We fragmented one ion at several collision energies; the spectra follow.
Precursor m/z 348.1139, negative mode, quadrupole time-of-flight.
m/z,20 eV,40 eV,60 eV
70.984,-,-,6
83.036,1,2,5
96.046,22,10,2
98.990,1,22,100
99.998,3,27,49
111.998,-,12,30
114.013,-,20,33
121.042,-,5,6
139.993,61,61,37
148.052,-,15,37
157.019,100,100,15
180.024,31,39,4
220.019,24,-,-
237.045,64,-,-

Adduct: [M-H]-
Fragments: 237.045 C9H9N4O2S-; 220.019 C9H6N3O2S-; 180.024 C7H6N3OS-; 157.019 C4H5N4OS-; 148.052 C7H6N3O-; 139.993 C4H2N3OS-; 114.013 C3H4N3S-; 111.998 C3H2N3S-
Formula: C15H19N5O3S
Smiles: O=C(CSc1nncn1Cc1ccco1)NC(=O)NC1CCCC1
